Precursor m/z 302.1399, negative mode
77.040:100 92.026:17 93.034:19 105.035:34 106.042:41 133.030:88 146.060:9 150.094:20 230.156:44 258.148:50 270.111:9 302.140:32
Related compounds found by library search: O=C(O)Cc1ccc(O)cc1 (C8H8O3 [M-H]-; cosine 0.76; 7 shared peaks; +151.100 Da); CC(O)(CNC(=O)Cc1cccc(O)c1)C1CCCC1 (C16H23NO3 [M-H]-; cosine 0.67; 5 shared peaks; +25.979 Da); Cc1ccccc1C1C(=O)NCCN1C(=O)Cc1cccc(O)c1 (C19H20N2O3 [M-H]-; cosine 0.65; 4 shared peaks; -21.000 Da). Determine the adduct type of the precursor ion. [M-H]-. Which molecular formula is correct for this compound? C17H21NO4. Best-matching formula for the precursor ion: C17H20NO4-. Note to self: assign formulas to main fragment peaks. 258.148 C16H20NO2-; 230.156 C15H20NO-; 150.094 C9H12NO-; 133.030 C8H5O2-; 106.042 C7H6O-; 105.035 C7H5O-; 93.034 C6H5O-; 77.040 C6H5-. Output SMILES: COc1ccccc1C(=O)N1CCC(C(=O)O)C2CCCC21. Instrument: Bruker timsTOF Pro 2. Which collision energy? 40 eV. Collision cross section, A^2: 176.3.
